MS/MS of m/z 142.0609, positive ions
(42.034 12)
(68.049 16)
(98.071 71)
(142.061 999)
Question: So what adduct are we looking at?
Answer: [M+H]+
Question: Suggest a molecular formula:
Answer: C5H7N3O2
Question: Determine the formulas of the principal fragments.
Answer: 98.071 C4H8N3+
Question: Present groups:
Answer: carboxylic acid
Question: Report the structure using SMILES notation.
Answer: Cc1nnn(C)c1C(=O)O
Question: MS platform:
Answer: Orbitrap ID-X
Question: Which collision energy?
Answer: NCE 20%
